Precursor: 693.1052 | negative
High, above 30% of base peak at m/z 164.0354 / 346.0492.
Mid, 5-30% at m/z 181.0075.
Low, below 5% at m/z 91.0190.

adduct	[2M-H]-
formula	C17H14ClNO5
smiles	O=C(NC(CC(=O)O)c1cccc(Cl)c1)c1cccc2c1OCO2
instrument	Bruker timsTOF Pro 2
collision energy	60 eV
ccs	245.0
